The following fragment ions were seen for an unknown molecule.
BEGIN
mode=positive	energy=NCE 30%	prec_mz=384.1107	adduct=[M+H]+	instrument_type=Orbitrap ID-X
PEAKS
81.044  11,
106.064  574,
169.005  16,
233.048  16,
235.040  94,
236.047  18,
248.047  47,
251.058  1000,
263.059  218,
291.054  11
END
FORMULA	C20H18ClN3O3
SMILES	COc1ccc(-c2ccc(C=NNC(=O)CNc3ccccc3)o2)cc1Cl
NAME	2-anilino-N'-{[5-(3-chloro-4-methoxyphenyl)-2-furyl]methylene}acetohydrazide
